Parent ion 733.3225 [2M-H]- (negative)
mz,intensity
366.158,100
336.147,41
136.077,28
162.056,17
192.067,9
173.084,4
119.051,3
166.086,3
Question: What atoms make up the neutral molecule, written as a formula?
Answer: C19H21N5O3
Question: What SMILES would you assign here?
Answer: CC(CO)(NC(=O)Nc1ccn(Cc2ccccn2)n1)c1cccc(O)c1
Question: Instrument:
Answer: Bruker timsTOF Pro 2
Question: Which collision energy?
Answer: stepped 20/40/60 eV
Question: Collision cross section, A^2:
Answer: 248.0
